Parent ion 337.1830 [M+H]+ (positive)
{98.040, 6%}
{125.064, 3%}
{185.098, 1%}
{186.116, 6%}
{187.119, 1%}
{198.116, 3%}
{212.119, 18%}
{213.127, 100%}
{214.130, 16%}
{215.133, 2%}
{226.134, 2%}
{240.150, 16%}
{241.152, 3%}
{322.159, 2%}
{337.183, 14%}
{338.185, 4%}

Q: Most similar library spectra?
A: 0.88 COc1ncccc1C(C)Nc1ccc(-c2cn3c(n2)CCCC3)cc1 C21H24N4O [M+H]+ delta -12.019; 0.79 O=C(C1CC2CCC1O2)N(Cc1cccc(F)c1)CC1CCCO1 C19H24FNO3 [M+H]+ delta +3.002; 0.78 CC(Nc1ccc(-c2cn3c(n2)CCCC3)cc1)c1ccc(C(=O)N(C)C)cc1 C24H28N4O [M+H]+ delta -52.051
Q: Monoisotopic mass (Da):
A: 336.1750
Q: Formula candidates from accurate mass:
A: C20H21FN4 (+2.1 ppm), C19H26ClFN2 (-3.4 ppm), C14H26ClFN4O2 (+8.6 ppm); 35 CHNOPSFCl formulas within 10 ppm
Q: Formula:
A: C20H21FN4
Q: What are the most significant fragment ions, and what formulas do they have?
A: 240.150 C15H18N3+, 213.127 C13H15N3+, 212.119 C13H14N3+
Q: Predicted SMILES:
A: CC(Nc1ccc(-c2cn3c(n2)CCCC3)cc1)c1ccncc1F
Q: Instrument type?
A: Bruker timsTOF Pro 2
Q: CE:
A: 40 eV
Q: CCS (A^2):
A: 191.0
